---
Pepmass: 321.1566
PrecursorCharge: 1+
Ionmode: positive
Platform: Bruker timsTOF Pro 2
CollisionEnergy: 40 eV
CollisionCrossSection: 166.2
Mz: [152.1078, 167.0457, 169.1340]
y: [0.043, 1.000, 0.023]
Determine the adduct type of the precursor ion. [M+H]+. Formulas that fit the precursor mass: C16H16N8 (-1.5 ppm), C13H25N2O5P (-2.5 ppm), C15H20N4O4 (+2.7 ppm), C13H17FN8O (-5.0 ppm), C15H20F4N2O (-5.8 ppm); 31 CHNOPSFCl formulas within 10 ppm. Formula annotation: C15H20N4O4. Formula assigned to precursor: C15H21N4O4+. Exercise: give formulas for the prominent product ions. 167.0457 C7H7N2O3+. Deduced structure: COc1ncnc(OC)c1C(=O)NCC1CC(=O)N(C2CC2)C1.
